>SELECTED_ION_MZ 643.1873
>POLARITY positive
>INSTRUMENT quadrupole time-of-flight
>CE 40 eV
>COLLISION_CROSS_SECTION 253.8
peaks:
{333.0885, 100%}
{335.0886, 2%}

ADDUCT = [2M+Na]+
NEUTRAL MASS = 310.0987
FORMULA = C14H18N2O4S
